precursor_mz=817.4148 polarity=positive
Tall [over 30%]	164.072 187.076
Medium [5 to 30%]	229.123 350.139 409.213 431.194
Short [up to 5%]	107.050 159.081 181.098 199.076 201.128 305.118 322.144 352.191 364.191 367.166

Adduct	[2M+H]+
Neutral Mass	408.2049
Formula	C24H28N2O4
Precursor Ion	C48H57N4O8+
Rdbe	12
Smiles	CC(C)c1ccc2c(c1)C1(CCO2)CC1C(=O)NCc1cccc(OCC(N)=O)c1
Instrument	Bruker timsTOF Pro 2
Collision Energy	60 eV
Ccs	278.1
